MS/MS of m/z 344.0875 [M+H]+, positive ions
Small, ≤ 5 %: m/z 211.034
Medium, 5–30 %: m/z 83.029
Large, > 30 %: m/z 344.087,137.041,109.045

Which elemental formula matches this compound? C17H14FN3O2S. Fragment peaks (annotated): 137.041 C8H6FO+, 109.045 C7H6F+. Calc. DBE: 12. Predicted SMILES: COc1cccc(-c2nsc(NC(=O)c3ccc(F)cc3C)n2)c1. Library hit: 4-fluoro-N-[3-(3-methoxyphenyl)-1,2,4-thiadiazol-5-yl]-2-methylbenzamide. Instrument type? Bruker timsTOF Pro 2. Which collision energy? stepped 20/40/60 eV.
